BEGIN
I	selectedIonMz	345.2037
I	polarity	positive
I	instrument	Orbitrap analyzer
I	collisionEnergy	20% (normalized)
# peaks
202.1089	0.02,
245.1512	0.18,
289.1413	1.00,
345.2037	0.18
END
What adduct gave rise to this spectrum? [M+H]+
Monoisotopic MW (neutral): 344.1961
Formula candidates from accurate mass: C9H26ClFN10O (+0.2 ppm), C17H24N6O2 (+1.0 ppm), C22H29FS (-2.8 ppm), C15H29N4O3P (-3.8 ppm); 17 CHNOPSFCl formulas within 5 ppm
Identify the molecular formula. C17H24N6O2
Deduce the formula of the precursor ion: C17H25N6O2+
Which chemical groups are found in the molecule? carbamate; piperazine; pyrazole
Structure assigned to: tert-butyl 4-[6-(1-methyl-1H-pyrazol-4-yl)pyrazin-2-yl]piperazine-1-carboxylate
Structure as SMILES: Cn1cc(-c2cncc(N3CCN(C(=O)OC(C)(C)C)CC3)n2)cn1
